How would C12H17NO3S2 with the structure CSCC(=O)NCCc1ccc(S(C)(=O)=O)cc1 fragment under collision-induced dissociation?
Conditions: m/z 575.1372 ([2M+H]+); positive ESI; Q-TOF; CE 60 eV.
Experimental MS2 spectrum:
+++ over 30%:
183.0477 [C9H11O2S+]
++ 5 to 30%:
200.0711, 200.0753 [C9H14NO2S+], 200.0808, 203.0710
Collision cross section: 219.5
